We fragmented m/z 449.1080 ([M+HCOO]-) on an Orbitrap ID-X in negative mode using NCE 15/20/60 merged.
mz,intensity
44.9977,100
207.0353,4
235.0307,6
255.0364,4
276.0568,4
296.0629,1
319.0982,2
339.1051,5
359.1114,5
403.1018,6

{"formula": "C19H15F3N4O3", "smiles": "NC1CCN(c2nc3c(cc2F)c(=O)c(C(=O)O)cn3-c2ccc(F)cc2F)C1", "name": "Tosufloxacin"}
